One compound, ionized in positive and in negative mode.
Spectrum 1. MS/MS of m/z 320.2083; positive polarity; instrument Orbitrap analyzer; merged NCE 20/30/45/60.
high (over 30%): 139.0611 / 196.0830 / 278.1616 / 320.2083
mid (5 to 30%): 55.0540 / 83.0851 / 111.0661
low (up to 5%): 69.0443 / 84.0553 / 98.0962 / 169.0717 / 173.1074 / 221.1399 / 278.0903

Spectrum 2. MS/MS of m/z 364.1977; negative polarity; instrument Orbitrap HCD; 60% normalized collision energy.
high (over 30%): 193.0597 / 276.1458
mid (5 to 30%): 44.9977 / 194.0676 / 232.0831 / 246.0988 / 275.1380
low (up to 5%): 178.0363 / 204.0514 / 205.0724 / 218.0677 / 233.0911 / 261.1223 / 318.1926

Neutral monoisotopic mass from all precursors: 319.2010 from 320.2083 as [M+H]+; 319.1995 from 364.1977 as [M+HCOO]-.
Formula	C16H25N5O2
Fragments	from the [M+H]+ precursor, 278.1616 C13H20N5O2+, 196.0830 C7H10N5O2+, 83.0851 C6H11+, 55.0540 C4H7+
Smiles	CC(C)n1c(NC2CCCCC2)nc2c1c(=O)n(C)c(=O)n2C
Name	8-(cyclohexylamino)-7-isopropyl-1,3-dimethyl-3,7-dihydro-1H-purine-2,6-dione
